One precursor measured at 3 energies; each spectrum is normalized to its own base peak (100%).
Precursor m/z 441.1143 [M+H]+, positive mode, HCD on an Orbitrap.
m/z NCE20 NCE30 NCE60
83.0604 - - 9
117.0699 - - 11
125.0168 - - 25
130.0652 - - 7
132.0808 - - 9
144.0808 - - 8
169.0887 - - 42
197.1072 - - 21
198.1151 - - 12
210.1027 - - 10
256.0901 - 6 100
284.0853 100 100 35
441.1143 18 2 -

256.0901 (C14H14N3S+) becomes the base peak at high energy, while 284.0853 (C15H14N3OS+) holds that role at low energy.
1. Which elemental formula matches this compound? C22H21ClN4O2S
2. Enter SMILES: c1(Cl)ccc(OC)c(NC(=O)CSc2nccc(N3CCc4ccccc4C3)n2)c1
